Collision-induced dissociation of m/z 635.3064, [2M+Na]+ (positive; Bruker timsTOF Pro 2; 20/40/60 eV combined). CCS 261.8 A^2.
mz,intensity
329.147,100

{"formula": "C16H22N2O4"}
